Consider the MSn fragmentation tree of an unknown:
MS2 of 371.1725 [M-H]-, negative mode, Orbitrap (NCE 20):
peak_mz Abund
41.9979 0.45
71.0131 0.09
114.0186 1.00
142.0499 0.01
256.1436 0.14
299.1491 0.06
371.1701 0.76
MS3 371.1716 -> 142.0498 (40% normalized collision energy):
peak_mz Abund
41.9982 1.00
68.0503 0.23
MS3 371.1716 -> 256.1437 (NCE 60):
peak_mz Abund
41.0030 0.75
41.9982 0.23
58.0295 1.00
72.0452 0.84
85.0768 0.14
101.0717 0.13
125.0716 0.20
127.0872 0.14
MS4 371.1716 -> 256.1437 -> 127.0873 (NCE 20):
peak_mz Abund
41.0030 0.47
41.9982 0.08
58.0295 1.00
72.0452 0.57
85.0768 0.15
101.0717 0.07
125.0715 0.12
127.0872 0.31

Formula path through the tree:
C19H23N4O4- -(C4H5NO3)-> C15H18N3O- -(C9H7N)-> C6H11N2O-
Formula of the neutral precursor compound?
C19H24N4O4
Proposed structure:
O=C(O)CCNC(=O)N1CCN(C(=O)CCc2c[nH]c3ccccc23)CC1
